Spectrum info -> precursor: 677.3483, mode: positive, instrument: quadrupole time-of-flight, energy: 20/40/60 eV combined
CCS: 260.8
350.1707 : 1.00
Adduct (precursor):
[2M+Na]+
Elemental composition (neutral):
C16H21N7O
Fragment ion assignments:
350.1707 C16H21N7NaO+
